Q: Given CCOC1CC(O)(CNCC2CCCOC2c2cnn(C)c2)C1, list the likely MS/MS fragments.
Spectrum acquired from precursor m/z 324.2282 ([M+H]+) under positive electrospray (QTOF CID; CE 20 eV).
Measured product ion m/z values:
96.082=0.119 112.078=0.147 129.101=0.087 135.092=0.296 140.108=0.110 158.117=0.375 161.107=0.100 167.118=0.637 170.098=0.358 179.119=1.000 198.095=0.162 324.227=0.101
CCS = 178.6
